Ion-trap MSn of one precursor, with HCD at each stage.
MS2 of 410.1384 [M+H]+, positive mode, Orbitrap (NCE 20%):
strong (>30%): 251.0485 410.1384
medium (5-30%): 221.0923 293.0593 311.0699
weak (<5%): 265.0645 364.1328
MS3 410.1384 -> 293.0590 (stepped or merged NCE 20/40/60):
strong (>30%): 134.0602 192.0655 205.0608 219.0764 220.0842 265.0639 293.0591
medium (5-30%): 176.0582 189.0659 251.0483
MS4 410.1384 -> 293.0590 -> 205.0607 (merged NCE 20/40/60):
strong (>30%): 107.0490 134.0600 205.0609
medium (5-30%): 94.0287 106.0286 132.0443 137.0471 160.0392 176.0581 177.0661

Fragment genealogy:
C18H24N3O6S+ -(C5H11NO2)-> C13H13N2O4S+ -(C3H4OS)-> C10H9N2O3+
{"formula": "C18H23N3O6S", "smiles": "N(C(=O)CSCc1nc(=O)c2cc(OC)c(OC)cc2[nH]1)C(C(=O)O)C(C)C", "name": "rac-(2S)-2-[[2-[(6,7-dimethoxy-4-oxo-3H-quinazolin-2-yl)methylsulfanyl]acetyl]amino]-3-methyl-butanoic acid"}
